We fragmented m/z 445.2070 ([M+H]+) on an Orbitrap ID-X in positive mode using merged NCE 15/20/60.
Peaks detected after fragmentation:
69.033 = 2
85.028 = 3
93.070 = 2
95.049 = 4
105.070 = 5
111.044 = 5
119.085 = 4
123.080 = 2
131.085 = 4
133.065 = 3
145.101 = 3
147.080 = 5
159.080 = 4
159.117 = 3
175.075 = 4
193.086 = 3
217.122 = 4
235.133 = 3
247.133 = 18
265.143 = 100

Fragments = 265.143 C15H21O4+; 247.133 C15H19O3+; 217.122 C14H17O2+; 147.080 C10H11O+; 131.085 C10H11+; 119.085 C9H11+; 111.044 C6H7O2+; 105.070 C8H9+
Neutral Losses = C6H12O6 (a hexose) to 265.143
Formula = C21H32O10
Rdbe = 6
Np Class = Terpenoids > Apocarotenoids
Groups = carboxylic acid; alcohol; glycoside
Smiles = CC(C=CC1(O)C2(C)COC1(C)CC(OC1OC(CO)C(O)C(O)C1O)C2)=CC(=O)O
Reported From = Juniperus phoenicea
